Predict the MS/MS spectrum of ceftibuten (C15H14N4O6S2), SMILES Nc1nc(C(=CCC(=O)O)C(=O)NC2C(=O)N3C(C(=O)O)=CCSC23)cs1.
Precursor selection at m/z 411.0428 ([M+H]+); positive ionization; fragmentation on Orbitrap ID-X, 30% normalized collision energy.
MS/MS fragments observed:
139.033:0.59
152.034:0.30
167.028:0.83
173.038:0.27
180.059:0.36
193.007:1.00
211.018:0.84
224.050:0.43
